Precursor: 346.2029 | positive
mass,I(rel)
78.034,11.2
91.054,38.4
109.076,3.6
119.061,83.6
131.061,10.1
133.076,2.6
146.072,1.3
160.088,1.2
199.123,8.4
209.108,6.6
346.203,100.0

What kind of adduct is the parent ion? [M+H]+
Determine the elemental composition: C21H23N5
Which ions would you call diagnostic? 91.054 = benzyl/tropylium
Annotated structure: Cc1nn(Cc2ccccc2)c(C)c1CNCc1cnc2ccccn12
What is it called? [(1-benzyl-3,5-dimethyl-1H-pyrazol-4-yl)methyl]({imidazo[1,2-a]pyridin-3-yl}methyl)amine
Instrument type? Bruker timsTOF Pro 2
Which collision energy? stepped 20/40/60 eV
Collision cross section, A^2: 171.2
